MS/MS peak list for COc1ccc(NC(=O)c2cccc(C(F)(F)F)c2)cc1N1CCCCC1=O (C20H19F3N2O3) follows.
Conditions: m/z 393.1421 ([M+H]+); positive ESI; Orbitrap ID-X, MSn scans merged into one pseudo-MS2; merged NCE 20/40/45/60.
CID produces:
89.0384:5%(C7H5+) 90.0463:7%(C7H6+) 101.0196:4% 117.0571:28%(C8H7N+) 127.0352:18%(C7H5F2+) 145.0258:18%(C7H4F3+) 145.0520:39%(C9H7NO+) 155.0300:13%(C8H5F2O+) 155.0413:3% 160.0755:44%(C10H10NO+) 173.0208:18%(C8H4F3O+) 189.0783:4%(C11H11NO2+) 274.0676:6%(C15H10F2NO2+) 307.0692:5%(C15H10F3N2O2+) 319.1250:4%(C17H17F2N2O2+) 337.1155:6%(C17H16F3N2O2+) 349.1156:4%(C18H16F3N2O2+) 373.1355:22%(C20H19F2N2O3+) 375.1312:20%(C20H18F3N2O2+) 393.1417:100%(C20H20F3N2O3+)
